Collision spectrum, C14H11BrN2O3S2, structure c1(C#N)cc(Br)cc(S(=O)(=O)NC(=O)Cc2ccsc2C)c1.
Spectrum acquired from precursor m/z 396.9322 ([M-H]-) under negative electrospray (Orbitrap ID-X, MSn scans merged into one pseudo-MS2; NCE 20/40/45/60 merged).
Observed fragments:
41.9981[0.06][CNO-] 78.9188[1.00][Br-] 115.0302[0.02] 116.0142[0.03] 179.9454[0.03][C7H3BrN-] 194.9563[0.08]
195.9403[0.79] 258.9179[0.08][C7H4BrN2O2S-] 396.9318[0.37][C14H10BrN2O3S2-]
